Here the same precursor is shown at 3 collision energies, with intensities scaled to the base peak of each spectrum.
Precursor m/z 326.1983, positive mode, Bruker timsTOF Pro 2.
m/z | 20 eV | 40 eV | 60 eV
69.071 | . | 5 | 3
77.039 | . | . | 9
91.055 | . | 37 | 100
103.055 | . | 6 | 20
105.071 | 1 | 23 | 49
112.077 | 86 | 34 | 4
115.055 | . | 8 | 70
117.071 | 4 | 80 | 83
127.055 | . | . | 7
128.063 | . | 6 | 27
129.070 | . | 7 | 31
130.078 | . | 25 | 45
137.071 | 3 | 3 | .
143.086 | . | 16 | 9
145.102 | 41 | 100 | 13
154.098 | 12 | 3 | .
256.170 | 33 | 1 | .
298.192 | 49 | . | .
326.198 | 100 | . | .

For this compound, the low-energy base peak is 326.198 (C18H24N5O+) and the high-energy base peak is 91.055 (C7H7+).
{"adduct": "[M+H]+", "fragments": "256.170 C17H22NO+; 145.102 C11H13+; 143.086 C11H11+; 130.078 C10H10+; 129.070 C10H9+; 128.063 C10H8+; 117.071 C9H9+; 115.055 C9H7+", "formula": "C18H23N5O", "smiles": "CC1(c2ccccc2)CCCN1C(=O)C1CCc2nnnn2CC1"}
